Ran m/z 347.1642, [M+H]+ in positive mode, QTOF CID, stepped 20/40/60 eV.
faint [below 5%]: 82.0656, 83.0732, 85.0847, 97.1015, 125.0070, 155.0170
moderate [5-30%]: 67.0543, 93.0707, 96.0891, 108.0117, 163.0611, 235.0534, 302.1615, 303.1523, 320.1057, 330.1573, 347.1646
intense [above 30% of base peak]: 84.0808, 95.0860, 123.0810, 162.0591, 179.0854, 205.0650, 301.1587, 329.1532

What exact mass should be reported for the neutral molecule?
346.1562
Possible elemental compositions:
C21H24F2S (+0.7 ppm), C15H26N2O5S (+2.0 ppm), C14H28ClFO6 (+3.1 ppm), C15H26F4O2S (-5.9 ppm), C11H28FN4O3PS (-10.0 ppm); 65 CHNOPSFCl formulas within 10 ppm
What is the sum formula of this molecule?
C15H26N2O5S
Determine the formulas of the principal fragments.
329.1532 C15H25N2O4S+; 301.1587 C14H25N2O3S+; 162.0591 C6H12NO2S+; 123.0810 C8H11O+; 108.0117 C2H6NO2S+; 95.0860 C7H11+; 84.0808 C5H10N+; 67.0543 C5H7+
Telltale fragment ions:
84.0808 = tetrahydropyridinium (piperidine type)
Structural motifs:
carboxylic acid, amide, sulfonamide, piperidine
Write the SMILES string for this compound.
CS(=O)(=O)N1CCC(NC(=O)C2(C(=O)O)CCCCCC2)CC1
